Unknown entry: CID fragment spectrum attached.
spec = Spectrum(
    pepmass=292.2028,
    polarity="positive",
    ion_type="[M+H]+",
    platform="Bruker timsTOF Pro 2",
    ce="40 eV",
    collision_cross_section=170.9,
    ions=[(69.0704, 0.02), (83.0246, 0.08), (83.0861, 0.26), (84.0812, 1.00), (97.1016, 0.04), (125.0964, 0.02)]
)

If [M+H]+ is correct, the neutral compound is 292.2028 - 1.0073 = 291.1955 Da.
Formula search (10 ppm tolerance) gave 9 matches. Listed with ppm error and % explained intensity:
C9H25N9S +0.6 ppm, 100%
C16H25N3O2 +2.9 ppm, 100%
C11H23F2N7 -9.5 ppm, 100%
The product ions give C16H25N3O2 and C9H25N9S the same support; formula: C16H25N3O2 (+2.9 ppm, RDBE 6).
What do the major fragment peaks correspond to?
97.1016 C7H13+, loss of C9H13N3O2
84.0812 C5H10N+, loss of C11H16N2O2; tetrahydropyridinium (piperidine type)
83.0861 C6H11+, loss of C10H15N3O2
83.0246 C3H3N2O+, loss of C13H23NO
Likely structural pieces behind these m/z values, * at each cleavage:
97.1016 *CC(C)(C)C1CC1
84.0812 *C1CCCCN1*
83.0861 *C(C)(C)C1CC1
83.0246 *c1nc(C)no1
The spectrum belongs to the C16H25N3O2 compound Cc1noc(C2CCCCN2C(=O)CC(C)(C)C2CC2)n1.
